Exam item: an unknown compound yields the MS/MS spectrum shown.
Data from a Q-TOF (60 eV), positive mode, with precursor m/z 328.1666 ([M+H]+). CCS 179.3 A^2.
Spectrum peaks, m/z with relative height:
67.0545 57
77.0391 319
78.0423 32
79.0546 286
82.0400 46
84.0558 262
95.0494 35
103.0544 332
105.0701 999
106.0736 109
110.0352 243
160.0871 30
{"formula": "C18H21N3O3", "smiles": "c1cccc(C(C)n2ccc(NC(=O)C3(C(=O)O)CCCC3)n2)c1", "name": "1-{[1-(1-phenylethyl)-1H-pyrazol-3-yl]carbamoyl}cyclopentane-1-carboxylic acid"}
